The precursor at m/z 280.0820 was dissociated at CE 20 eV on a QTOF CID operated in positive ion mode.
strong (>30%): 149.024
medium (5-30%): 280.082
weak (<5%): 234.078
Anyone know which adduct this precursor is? [M+H]+. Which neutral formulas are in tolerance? C11H13ClF3N3 (-1.0 ppm), C13H13NO6 (+1.6 ppm), C9H12F3N5S (-6.5 ppm), C8H15Cl2N7 (-6.7 ppm), C9H15ClFN5S (+9.5 ppm); 27 CHNOPSFCl formulas within 10 ppm. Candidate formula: C13H13NO6. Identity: 4-(1,3-dioxaindane-5-carbonyl)morpholine-2-carboxylic acid. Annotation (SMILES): O=C(O)C1CN(C(=O)c2ccc3c(c2)OCO3)CCO1.
